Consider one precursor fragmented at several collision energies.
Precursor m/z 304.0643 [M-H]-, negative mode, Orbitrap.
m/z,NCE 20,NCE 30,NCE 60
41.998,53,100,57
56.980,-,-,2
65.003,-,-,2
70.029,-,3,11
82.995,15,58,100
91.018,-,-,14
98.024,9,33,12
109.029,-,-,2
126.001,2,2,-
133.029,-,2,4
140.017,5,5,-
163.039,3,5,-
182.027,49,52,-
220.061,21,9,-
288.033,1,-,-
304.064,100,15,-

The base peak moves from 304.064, C15H14NO4S-, at the lowest energy to 82.995, C4H3S-, at the highest.
Q: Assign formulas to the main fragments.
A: 220.061 C11H10NO4-, 182.027 C8H8NO2S-, 98.024 C4H4NO2-, 91.018 C6H3O-, 82.995 C4H3S-, 70.029 C3H4NO-, 41.998 CNO-
Q: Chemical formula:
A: C15H15NO4S
Q: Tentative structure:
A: CC(O)(CNC(=O)c1cccs1)c1ccc2c(c1)OCO2
